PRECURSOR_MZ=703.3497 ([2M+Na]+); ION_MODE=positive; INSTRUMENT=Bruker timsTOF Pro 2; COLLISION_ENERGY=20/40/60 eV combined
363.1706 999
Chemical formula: C17H25FN2O4
